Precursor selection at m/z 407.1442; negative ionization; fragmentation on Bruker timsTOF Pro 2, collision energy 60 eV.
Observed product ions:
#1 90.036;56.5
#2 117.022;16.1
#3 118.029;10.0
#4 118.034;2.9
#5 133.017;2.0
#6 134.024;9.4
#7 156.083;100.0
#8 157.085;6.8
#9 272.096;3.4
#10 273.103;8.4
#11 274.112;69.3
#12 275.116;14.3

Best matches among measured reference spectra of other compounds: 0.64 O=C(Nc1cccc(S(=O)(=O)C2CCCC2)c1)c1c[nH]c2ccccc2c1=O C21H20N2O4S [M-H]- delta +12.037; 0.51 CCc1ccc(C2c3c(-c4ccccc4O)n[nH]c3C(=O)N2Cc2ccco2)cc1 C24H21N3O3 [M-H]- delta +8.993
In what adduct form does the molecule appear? [M-H]-
Candidate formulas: C23H24N2O3S (+1.7 ppm), C13H28ClF2N4O4P (+2.5 ppm), C17H24ClF3N4O2 (-6.2 ppm), C12H30ClN4O7P (-6.3 ppm), C20H26Cl2N4O (+7.6 ppm); 165 CHNOPSFCl formulas within 10 ppm
Determine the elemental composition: C23H24N2O3S
Annotated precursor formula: C23H23N2O3S-
Structure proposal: Cc1ccc2cc(C(=O)Nc3cccc(S(=O)(=O)C4CCCC4)c3)c(C)nc2c1
